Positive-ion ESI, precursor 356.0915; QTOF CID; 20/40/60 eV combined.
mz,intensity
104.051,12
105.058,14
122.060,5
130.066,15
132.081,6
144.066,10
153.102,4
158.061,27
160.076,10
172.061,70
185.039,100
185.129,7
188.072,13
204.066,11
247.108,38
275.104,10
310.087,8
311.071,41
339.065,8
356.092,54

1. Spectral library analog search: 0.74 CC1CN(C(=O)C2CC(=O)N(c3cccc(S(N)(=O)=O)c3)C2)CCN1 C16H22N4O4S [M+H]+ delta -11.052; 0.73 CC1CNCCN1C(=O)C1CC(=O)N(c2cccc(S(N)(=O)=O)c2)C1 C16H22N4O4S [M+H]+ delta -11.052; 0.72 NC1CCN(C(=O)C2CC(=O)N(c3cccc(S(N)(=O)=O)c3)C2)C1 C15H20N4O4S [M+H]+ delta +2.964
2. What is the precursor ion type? [M+H]+
3. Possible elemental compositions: C14H17N3O6S (+1.2 ppm), C17H13F4NO3 (+3.0 ppm), C11H15F2N3O8 (+4.2 ppm), C13H18N5O3PS (-7.2 ppm), C23H11F2NO (+9.4 ppm); 114 CHNOPSFCl formulas within 10 ppm
4. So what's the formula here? C14H17N3O6S
5. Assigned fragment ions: 311.071 C13H15N2O5S+; 185.039 C7H9N2O2S+; 172.061 C7H10NO4+
6. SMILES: S(N)(=O)(=O)c1cccc(N2CC(C(=O)N(C)CC(=O)O)CC2=O)c1
